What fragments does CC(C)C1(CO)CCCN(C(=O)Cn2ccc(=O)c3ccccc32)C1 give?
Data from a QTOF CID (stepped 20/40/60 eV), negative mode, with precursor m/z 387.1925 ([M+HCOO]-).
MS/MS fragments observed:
Intense [30-100%]: 158.061 [C10H8NO-]	341.186 [C20H25N2O3-]
Moderate [5-30%]: 144.045 [C9H6NO-]	184.040 [C11H6NO2-]	186.056 [C11H8NO2-]
Faint [0-5%]: 128.050 [C9H6N-]	157.053 [C10H7NO-]	311.176 [C19H23N2O2-]	387.190
Collision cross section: 194.1
